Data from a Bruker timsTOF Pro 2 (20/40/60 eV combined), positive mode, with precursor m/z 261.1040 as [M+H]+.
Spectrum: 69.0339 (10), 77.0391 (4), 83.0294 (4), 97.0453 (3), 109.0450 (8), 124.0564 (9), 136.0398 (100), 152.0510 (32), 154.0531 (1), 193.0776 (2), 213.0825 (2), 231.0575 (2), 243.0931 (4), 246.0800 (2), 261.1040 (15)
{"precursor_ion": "C14H14FN2O2+", "neutral_losses": "H2O (water) to 243.0931", "diagnostic_ions": "109.0450 = fluorobenzyl, 77.0391 = phenyl", "formula": "C14H13FN2O2", "rdbe": "9", "smiles": "Cc1ccc(F)cc1NC(=O)c1cc(C2CC2)on1"}
